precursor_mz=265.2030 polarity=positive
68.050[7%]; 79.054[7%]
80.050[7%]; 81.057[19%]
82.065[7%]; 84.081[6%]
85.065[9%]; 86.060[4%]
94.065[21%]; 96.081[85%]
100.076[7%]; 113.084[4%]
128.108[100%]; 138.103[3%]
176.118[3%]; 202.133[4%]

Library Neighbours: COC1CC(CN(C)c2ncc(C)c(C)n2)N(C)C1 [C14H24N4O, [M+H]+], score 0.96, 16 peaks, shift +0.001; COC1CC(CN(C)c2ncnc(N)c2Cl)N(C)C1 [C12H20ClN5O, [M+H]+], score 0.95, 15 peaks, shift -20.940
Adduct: [M+H]+
Neutral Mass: 264.1950
Formula: C14H24N4O
Smiles: COC1CC(CN(C)c2nc(C)cc(C)n2)N(C)C1
Instrument: Bruker timsTOF Pro 2
Collision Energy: 40 eV
Ccs: 156.9
